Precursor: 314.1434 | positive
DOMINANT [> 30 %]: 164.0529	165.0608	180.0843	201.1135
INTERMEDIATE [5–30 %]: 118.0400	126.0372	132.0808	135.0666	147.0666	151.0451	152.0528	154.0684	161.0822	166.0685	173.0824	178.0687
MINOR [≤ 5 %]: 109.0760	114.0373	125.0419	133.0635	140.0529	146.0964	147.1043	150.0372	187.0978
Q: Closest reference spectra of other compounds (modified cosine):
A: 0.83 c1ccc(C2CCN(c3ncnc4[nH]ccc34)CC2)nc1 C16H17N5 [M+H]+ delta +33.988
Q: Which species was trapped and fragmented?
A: [M+H]+
Q: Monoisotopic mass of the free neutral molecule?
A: 313.1361
Q: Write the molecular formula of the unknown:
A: C16H19N5S
Q: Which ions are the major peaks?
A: 201.1135 C11H13N4+; 180.0843 C10H14NS+; 165.0608 C9H11NS+; 164.0529 C9H10NS+; 151.0451 C8H9NS+; 147.0666 C7H7N4+; 135.0666 C6H7N4+; 126.0372 C6H8NS+
Q: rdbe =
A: 10
Q: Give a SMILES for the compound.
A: CCc1csc(C2CCCN(c3ncnc4[nH]ccc34)C2)n1
Q: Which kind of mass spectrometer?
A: Orbitrap ID-X
Q: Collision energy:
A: NCE 60
